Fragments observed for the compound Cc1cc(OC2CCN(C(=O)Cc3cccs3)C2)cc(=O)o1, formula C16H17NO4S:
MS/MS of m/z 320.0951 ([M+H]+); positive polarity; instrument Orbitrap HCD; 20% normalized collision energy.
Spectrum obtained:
70.0649=999, 125.0053=21, 127.0386=154, 194.0631=344, 320.0937=188
